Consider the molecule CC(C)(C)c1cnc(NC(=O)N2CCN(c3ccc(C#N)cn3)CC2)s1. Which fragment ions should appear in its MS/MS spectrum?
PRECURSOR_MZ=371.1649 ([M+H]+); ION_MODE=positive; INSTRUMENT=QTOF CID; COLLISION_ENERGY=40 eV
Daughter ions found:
**intense** 183.0596 [C8H11N2OS+]
**moderate** 189.1141 [C10H13N4+] / 168.0363 / 146.0721 [C8H8N3+]
**faint** 172.0875 [C10H10N3+] / 126.9972 [C4H3N2OS+]
Ion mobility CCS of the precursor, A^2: 186.2
